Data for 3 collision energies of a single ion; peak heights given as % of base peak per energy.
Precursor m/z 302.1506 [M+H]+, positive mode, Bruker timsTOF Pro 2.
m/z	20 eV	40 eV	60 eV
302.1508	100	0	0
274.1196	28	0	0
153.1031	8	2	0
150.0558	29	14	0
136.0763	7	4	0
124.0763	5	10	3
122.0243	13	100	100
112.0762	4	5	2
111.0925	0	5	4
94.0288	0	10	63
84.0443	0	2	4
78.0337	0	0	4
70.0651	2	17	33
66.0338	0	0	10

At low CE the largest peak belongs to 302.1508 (C16H20N3O3+); by high CE, 122.0243 (C6H4NO2+) is largest.
{"fragments": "274.1196 C14H16N3O3+; 150.0558 C8H8NO2+; 124.0763 C7H10NO+; 122.0243 C6H4NO2+; 94.0288 C5H4NO+; 70.0651 C4H8N+; 66.0338 C4H4N+", "formula": "C16H19N3O3", "smiles": "c1nc(OCC)ccc1C(=O)N1CCCC1c1cc(C)no1", "name": "2-ethoxy-5-[2-(3-methyl-1,2-oxazol-5-yl)pyrrolidine-1-carbonyl]pyridine"}
